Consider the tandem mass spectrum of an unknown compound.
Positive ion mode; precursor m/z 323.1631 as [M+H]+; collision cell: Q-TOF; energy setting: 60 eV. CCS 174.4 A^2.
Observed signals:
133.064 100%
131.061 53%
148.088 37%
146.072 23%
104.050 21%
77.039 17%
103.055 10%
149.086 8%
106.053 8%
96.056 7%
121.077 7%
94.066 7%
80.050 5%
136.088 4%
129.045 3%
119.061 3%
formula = C17H18N6O
smiles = Nc1ccc(C2CCCN2C(=O)Cn2ncc3ccccc32)nn1
name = 1-[2-(6-aminopyridazin-3-yl)pyrrolidin-1-yl]-2-(1H-indazol-1-yl)ethan-1-one
